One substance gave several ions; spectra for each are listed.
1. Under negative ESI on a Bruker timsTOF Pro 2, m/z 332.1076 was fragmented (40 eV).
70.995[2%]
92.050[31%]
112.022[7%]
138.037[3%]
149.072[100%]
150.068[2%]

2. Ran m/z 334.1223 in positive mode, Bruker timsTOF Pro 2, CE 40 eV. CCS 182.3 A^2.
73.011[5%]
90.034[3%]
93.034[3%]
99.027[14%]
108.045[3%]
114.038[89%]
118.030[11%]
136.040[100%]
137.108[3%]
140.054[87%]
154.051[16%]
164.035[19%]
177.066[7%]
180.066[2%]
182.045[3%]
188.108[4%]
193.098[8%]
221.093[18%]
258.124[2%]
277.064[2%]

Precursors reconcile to 333.1149 from 332.1076 as [M-H]-, 333.1150 from 334.1223 as [M+H]+.
Q: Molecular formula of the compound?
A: C16H19N3O3S
Q: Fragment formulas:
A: from the [M+H]+ precursor, 221.093 C11H13N2O3+, 164.035 C8H6NO3+, 140.054 C7H10NS+, 136.040 C7H6NO2+, 114.038 C5H8NS+
Q: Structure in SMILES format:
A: Cc1nc(C)c(C(C)N(C)C(=O)c2ccc(C(=O)O)c(C)n2)s1
